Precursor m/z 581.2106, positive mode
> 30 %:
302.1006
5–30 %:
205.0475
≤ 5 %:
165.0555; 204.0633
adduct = [2M+Na]+
formula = C14H17NO5
rdbe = 7
name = 1-(2,4-dimethoxybenzamido)cyclobutane-1-carboxylic acid
smiles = COc1ccc(C(=O)NC2(C(=O)O)CCC2)c(OC)c1
instrument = Bruker timsTOF Pro 2
collision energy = 40 eV
ccs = 244.1
